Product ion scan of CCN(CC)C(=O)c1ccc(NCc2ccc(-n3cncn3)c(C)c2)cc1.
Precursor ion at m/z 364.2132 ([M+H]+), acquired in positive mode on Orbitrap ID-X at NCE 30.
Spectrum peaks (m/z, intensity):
**tall** 291.124 [C17H15N4O+]
**medium** 100.076 [C5H10NO+] 172.087 [C10H10N3+]
